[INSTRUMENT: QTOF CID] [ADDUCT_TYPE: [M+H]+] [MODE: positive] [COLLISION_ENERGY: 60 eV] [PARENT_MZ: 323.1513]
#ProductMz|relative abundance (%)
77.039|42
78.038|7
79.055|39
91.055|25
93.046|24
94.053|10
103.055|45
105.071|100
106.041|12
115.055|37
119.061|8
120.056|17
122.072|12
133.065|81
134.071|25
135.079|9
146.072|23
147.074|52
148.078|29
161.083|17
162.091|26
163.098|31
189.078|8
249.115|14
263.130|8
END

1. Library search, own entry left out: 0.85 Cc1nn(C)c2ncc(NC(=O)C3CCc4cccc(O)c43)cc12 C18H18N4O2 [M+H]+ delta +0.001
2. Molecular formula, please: C18H18N4O2
3. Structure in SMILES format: Cc1nn(C)c2ncc(NC(=O)C3OCCc4ccccc43)cc12
